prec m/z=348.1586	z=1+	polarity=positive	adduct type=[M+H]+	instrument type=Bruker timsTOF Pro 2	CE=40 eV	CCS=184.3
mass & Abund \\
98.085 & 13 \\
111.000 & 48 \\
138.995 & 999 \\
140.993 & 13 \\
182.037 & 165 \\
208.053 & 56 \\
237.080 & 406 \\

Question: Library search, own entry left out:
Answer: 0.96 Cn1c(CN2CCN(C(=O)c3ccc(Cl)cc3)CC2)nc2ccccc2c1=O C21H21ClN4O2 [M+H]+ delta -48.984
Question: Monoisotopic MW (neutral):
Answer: 347.1513
Question: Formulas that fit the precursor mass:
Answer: C17H22ClN5O (+0.1 ppm), C10H21F4N7S (-0.6 ppm), C14H23ClFN5O2 (-3.2 ppm), C12H22ClF4N5 (+3.9 ppm), C16H27Cl2N3O (-5.2 ppm); 61 CHNOPSFCl formulas within 10 ppm
Question: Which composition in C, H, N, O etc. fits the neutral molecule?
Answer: C17H22ClN5O
Question: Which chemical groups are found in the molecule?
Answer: amide; tertiary amine; benzene ring; piperazine; aryl chloride
Question: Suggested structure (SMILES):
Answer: CCn1c(C)nnc1CN1CCN(C(=O)c2ccc(Cl)cc2)CC1
